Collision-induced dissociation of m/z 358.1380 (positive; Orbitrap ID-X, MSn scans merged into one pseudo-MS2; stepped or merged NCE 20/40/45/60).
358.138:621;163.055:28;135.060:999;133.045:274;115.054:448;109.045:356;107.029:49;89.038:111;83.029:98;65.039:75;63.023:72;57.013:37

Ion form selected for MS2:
[M+H]+
Candidate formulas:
C19H20FN3OS (-1.1 ppm), C21H24ClNS (-3.0 ppm), C10H20F5N3O5 (-4.4 ppm); 40 CHNOPSFCl formulas within 5 ppm
Elemental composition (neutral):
C19H20FN3OS
Precursor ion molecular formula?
C19H21FN3OS+
Which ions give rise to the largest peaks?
135.060 C9H8F+; 115.054 C9H7+; 109.045 C7H6F+
Characteristic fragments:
109.045 = fluorobenzyl
Predicted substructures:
amide, benzene ring, pyrrolidine, thiazole, aryl fluoride
What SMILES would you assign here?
O=C(N1CC2CN(c3nccs3)CC2C1)C1(c2ccc(F)cc2)CC1
